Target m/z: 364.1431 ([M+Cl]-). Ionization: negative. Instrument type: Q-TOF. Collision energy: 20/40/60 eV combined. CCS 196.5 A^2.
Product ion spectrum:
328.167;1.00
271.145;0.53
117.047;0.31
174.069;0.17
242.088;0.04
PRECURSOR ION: C18H23ClN3O3-
FRAGMENTS: 328.167 C18H22N3O3-, 117.047 C7H5N2-
FORMULA: C18H23N3O3
GROUPS: amide, benzene ring
SMILES: CCC(OC1CCCC1)C(=O)Nc1cccc(-c2nnc(C)o2)c1
